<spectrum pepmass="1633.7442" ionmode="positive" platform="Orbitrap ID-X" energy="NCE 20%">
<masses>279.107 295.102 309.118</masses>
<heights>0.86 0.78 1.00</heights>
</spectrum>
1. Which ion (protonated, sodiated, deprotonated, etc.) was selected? [M+H]+
2. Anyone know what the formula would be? C74H120O39
3. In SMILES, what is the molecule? CC1OC(OC2C(OC(=O)C34CCC(C)(C)CC3C3=CCC5C6(C)CCC(OC7OC(COC8OCC(O)C(O)C8OC8OCC(O)C(O)C8O)C(O)C(O)C7O)C(C)(C)C6CCC5(C)C3(C)CC4O)OC(CO)C(O)C2O)C(OC2OC(CO)C(O)C(O)C2O)C(O)C1OC1OCC(O)C(OC2OCC(O)C(O)C2O)C1O
